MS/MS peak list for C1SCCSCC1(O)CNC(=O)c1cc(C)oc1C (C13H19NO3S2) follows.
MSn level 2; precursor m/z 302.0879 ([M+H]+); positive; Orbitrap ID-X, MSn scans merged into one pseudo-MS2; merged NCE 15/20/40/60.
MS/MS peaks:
+++ [above 30% of base peak]: m/z 123.0439 145.0139 284.0775
++ [5-30%]: m/z 43.0178 44.9793 61.0105 62.0184 81.0333 85.0105 99.0262 104.9826 116.9826
